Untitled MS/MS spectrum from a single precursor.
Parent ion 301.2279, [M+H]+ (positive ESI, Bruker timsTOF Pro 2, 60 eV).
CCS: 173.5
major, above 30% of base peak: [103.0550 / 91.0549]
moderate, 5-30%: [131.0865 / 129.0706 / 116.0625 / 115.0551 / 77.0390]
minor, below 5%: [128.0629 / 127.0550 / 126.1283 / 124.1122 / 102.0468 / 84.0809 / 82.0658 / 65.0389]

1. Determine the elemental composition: C19H28N2O
2. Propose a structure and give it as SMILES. CCCN1CCC(CNC(=O)C2(c3ccccc3)CCC2)C1
